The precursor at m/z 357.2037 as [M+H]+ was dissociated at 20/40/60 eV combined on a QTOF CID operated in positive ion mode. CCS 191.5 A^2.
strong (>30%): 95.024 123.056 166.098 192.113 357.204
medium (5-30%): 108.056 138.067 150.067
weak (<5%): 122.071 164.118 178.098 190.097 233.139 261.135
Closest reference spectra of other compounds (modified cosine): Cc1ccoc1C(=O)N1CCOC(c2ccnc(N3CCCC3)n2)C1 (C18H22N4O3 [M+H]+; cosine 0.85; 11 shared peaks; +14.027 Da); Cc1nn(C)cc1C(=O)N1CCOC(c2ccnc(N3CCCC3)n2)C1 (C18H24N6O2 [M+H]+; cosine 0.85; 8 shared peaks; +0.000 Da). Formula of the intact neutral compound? C18H24N6O2. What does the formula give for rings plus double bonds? 10. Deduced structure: CCn1cc(C(=O)N2CCOC(c3ccnc(N4CCCC4)n3)C2)cn1.
